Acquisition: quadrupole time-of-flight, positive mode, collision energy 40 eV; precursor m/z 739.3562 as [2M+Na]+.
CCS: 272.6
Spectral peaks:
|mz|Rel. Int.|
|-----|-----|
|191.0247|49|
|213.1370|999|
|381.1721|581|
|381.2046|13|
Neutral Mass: 358.1827
Formula: C19H26N4OS
Name: 4-benzyl-N-[5-(propan-2-yl)-1,3-thiazol-2-yl]-1,4-diazepane-1-carboxamide
Smiles: s1c(C(C)C)cnc1NC(=O)N1CCCN(Cc2ccccc2)CC1
